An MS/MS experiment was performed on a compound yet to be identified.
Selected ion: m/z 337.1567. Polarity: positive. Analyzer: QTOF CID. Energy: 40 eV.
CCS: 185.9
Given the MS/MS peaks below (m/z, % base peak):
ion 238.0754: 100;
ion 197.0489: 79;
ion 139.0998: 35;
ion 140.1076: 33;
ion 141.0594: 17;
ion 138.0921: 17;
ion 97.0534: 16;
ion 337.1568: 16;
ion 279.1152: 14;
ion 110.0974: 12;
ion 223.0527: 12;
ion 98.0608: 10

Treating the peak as [M+H]+ leaves a neutral of 337.1567 - 1.0073 = 336.1494 Da.
How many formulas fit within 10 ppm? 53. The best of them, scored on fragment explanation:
C10H21FN8O2S +0.6 ppm, 59%
C17H21FN2O4 +2.6 ppm, 92%
C15H23F3N2OS +3.3 ppm, 88%
C13H20N8OS +4.0 ppm, 87%
C10H18F2N8O3 +7.2 ppm, 88%
Preferred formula C17H21FN2O4 -- +2.6 ppm, RDBE 8, strongest fragment support.
Top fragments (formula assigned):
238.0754 C11H11FN2O3+, loss of C6H11O
141.0594 C7H8FNO+, loss of C10H14NO3
140.1076 C8H14NO+, loss of C9H8FNO3
139.0998 C8H13NO+, loss of C9H9FNO3
97.0534 C5H7NO+, loss of C12H15FNO3
Give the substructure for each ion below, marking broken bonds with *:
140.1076 *c1oc(CC(C)C)nc1C
139.0998 *c1oc(CC(C)C)nc1C
97.0534 *Cc1nc(C)c(*)o1
The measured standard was N-(5-fluoro-2,4-dimethoxyphenyl)-4-methyl-2-(2-methylpropyl)-1,3-oxazole-5-carboxamide (C17H21FN2O4), SMILES COc1cc(OC)c(NC(=O)c2oc(CC(C)C)nc2C)cc1F.
